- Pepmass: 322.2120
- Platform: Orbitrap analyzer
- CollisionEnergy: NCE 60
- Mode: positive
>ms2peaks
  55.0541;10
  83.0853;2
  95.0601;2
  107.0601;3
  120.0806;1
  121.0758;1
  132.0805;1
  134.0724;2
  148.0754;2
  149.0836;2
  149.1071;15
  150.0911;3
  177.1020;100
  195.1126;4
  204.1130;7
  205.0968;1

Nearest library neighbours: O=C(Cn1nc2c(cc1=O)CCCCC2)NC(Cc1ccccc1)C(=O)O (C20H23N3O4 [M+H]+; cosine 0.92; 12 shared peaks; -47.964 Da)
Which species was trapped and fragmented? [M+H]+
Give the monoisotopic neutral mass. 321.2052
Neutral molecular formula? C17H27N3O3
Elucidated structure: CCC(C)C(CO)NC(=O)Cn1nc2c(cc1=O)CCCCC2
